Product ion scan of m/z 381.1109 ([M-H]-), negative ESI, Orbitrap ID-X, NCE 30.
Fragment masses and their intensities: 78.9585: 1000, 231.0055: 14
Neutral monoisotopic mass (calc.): 382.1181. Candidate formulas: C18H23O7P (+0.1 ppm), C21H14N6O2 (+0.9 ppm), C17H19FN2O7 (+1.4 ppm), C15H24FO8P (-2.9 ppm), C16H24ClFO7 (-3.4 ppm); 75 CHNOPSFCl formulas within 5 ppm. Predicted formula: C18H23O7P. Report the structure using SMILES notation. COC1(c2cccc(OP(=O)(O)O)c2)OOC12C1CC3CC(C1)CC2C3. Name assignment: AMPPD.
